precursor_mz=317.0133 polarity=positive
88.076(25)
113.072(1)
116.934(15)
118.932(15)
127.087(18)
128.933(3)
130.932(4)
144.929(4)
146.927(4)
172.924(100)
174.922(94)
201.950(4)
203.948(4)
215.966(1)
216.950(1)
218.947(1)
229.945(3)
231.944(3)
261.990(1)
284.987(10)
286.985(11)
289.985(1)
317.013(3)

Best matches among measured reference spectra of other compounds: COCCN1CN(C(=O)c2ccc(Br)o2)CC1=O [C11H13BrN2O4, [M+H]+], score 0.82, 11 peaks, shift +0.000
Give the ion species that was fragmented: [M+H]+
What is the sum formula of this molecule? C11H13BrN2O4
What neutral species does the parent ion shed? CH4O (methanol) to 284.987
Resolved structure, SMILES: COCCN1CN(C(=O)c2occc2Br)CC1=O
MS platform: Bruker timsTOF Pro 2
CE: 20/40/60 eV combined
Collision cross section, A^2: 160.5
